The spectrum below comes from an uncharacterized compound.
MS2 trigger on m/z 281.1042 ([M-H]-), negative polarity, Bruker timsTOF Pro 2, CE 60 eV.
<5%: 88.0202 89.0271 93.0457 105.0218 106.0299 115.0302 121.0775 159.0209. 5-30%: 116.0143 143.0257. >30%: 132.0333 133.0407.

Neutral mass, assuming [M-H]-: 281.1042 + 1.0073 = 282.1115 Da.
Tolerance 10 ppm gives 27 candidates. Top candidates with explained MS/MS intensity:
C15H14N4O2 -0.7 ppm, 100%
C10H15ClN8 +2.3 ppm, 100%
C8H14N10S -3.1 ppm, 100%
On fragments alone C15H14N4O2 and C10H15ClN8 are a draw. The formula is C15H14N4O2 (-0.7 ppm, RDBE 11).
Key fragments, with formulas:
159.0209 C8H3N2O2-, loss of C7H10N2
143.0257 C8H3N2O-, loss of C7H10N2O
133.0407 C7H5N2O-, loss of C8H8N2O
132.0333 C7H4N2O-, loss of C8H9N2O
116.0143 C7H2NO-, loss of C8H11N3O
Explained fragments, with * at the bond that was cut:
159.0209 *C(=O)Nc1cc(C#N)ccc1O
143.0257 *C(=O)Nc1cc(C#N)ccc1*
133.0407 *Nc1cc(C#N)ccc1O
132.0333 *Nc1cc(C#N)ccc1O
Correct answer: N#Cc1ccc(O)c(NC(=O)c2[nH]nc3c2CCCC3)c1 with formula C15H14N4O2
